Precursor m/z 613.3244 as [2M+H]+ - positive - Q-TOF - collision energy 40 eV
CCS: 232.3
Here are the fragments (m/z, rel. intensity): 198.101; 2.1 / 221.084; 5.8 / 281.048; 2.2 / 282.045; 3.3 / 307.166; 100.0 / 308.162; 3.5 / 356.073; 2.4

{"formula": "C17H18N6", "precursor_ion": "C34H37N12+", "fragments": "307.166 C17H19N6+", "rdbe": "12", "smiles": "CCc1nnc2n1CCN(c1ccnc(-c3ccccc3)n1)C2", "name": "4-{3-ethyl-5H,6H,7H,8H-[1,2,4]triazolo[4,3-a]pyrazin-7-yl}-2-phenylpyrimidine"}
